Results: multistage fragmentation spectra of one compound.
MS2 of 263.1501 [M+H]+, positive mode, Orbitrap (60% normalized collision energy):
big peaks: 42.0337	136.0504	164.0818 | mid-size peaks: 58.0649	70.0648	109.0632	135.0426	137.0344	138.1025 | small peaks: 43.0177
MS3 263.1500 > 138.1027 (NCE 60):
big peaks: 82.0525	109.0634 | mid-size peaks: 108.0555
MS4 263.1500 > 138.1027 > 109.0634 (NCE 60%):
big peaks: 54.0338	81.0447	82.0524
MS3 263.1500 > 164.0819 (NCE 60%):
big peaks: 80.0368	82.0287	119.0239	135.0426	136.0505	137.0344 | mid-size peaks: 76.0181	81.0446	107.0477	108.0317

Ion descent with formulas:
C13H19N4O2+ -(C6H7NO2)-> C7H12N3+ -(C2H5)-> C5H7N3+
C13H19N4O2+ -(C5H9NO)-> C8H10N3O+
Formula: C13H18N4O2
Smiles: CCN(C(C)=O)c1ccc(NC(=O)NC2CC2)cn1
